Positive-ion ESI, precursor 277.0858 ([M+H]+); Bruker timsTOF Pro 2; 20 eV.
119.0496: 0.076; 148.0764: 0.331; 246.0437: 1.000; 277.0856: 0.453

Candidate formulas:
C7H17FN2O6S (-2.2 ppm), C13H13ClN4O (+2.7 ppm), C7H14F2N2O7 (+5.9 ppm), C11H17O6P (+8.1 ppm); 43 CHNOPSFCl formulas within 10 ppm
Anyone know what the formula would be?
C13H13ClN4O
Which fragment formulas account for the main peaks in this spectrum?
246.0437 C12H9ClN3O+, 148.0764 C9H10NO+, 119.0496 C8H7O+
SMILES:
CNC(=O)c1cccc(CNc2ncncc2Cl)c1
